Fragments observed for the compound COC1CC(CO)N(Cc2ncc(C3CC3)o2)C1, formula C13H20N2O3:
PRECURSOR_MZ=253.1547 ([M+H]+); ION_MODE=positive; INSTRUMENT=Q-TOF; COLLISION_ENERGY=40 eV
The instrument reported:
abundant, >30%	144.102 [C7H14NO2+]
less abundant, 5-30%	122.061 [C7H8NO+]; 112.076 [C6H10NO+]; 86.061 [C4H8NO+]; 67.055 [C5H7+]
low abundance, <5%	114.092 [C6H12NO+]; 94.066 [C6H8N+]; 84.082 [C5H10N+]; 83.050 [C5H7O+]; 82.066 [C5H8N+]
